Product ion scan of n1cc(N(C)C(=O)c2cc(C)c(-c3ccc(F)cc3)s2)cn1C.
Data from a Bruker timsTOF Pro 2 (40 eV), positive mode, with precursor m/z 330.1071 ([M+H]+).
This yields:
Small peaks, below 5%: 191.033. Mid-size peaks, 5-30%: 110.072. Big peaks, above 30% of base peak: 147.061,219.028.
